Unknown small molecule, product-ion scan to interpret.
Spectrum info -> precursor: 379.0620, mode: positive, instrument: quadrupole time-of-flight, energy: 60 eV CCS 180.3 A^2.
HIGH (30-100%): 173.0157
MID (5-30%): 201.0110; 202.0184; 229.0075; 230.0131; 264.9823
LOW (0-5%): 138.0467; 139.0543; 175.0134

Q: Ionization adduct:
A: [M+H]+
Q: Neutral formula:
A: C18H16Cl2N2O3
Q: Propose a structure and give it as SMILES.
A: O=C1CCN(C(=O)c2c(Cl)cccc2Oc2ccccc2Cl)CCN1
